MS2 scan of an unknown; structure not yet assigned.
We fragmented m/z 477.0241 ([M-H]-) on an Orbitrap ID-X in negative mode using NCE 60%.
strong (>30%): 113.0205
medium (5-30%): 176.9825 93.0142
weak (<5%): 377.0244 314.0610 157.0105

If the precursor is [M-H]-, then M = 477.0241 + 1.0073 = 478.0314 Da.
Mass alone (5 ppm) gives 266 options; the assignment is C20H13ClF2N4O4S, error -0.1 ppm, RDBE 15.
Can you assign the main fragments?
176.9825 C6H3F2O2S-, loss of C14H9ClN4O2
113.0205 C6H3F2-, loss of C14H9ClN4O4S
93.0142 C6H2F-, loss of C14H10ClFN4O4S
Give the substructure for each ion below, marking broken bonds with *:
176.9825 *S(=O)(=O)c1ccc(F)cc1F
113.0205 *c1ccc(F)cc1F
The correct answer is PI3K/mTOR Inhibitor-2, C20H13ClF2N4O4S, SMILES c1(=O)c(Cl)cnc2ccc(-c3cnc(OC)c(NS(=O)(=O)c4ccc(F)cc4F)c3)cn12.
